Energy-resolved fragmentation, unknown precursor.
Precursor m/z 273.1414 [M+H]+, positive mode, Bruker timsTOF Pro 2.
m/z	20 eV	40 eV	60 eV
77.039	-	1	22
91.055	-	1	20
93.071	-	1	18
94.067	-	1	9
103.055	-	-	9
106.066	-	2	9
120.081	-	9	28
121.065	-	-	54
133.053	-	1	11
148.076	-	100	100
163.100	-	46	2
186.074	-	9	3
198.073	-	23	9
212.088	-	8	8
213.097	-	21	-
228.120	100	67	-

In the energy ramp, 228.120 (C12H16F2NO+) starts as the base peak and 148.076 (C9H10NO+) ends as it.
Fragments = 228.120 C12H16F2NO+, 213.097 C11H13F2NO+, 198.073 C10H10F2NO+, 163.100 C10H13NO+, 148.076 C9H10NO+, 133.053 C8H7NO+, 121.065 C8H9O+, 120.081 C8H10N+
Formula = C13H18F2N2O2
Smiles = CCC(Nc1ccc(C)c(OCC(F)F)c1)C(N)=O
